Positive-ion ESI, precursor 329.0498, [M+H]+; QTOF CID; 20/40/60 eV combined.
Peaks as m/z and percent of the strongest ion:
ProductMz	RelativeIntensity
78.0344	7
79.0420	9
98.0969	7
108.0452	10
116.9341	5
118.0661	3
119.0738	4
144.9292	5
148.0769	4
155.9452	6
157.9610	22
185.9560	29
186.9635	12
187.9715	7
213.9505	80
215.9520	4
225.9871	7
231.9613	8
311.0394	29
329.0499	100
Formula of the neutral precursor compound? C13H17BrN2O3. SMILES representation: CC(O)CN(C(=O)c1cc(=O)n(C)cc1Br)C1CC1. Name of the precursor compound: 5-bromo-N-cyclopropyl-N-(2-hydroxypropyl)-1-methyl-2-oxo-1,2-dihydropyridine-4-carboxamide.
